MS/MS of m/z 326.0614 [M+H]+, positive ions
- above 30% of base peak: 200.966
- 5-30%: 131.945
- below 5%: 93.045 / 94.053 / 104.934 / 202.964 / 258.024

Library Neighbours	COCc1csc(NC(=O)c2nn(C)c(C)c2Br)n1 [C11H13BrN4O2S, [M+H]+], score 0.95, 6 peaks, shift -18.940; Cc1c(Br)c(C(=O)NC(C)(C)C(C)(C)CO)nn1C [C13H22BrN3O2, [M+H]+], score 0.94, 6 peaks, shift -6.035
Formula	C12H16BrN5O
Name	4-bromo-N,1,5-trimethyl-N-[2-(1H-pyrazol-1-yl)ethyl]-1H-pyrazole-3-carboxamide
Smiles	Cc1c(Br)c(C(=O)N(C)CCn2cccn2)nn1C
Instrument	Bruker timsTOF Pro 2
Collision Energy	60 eV
Ccs	164.3
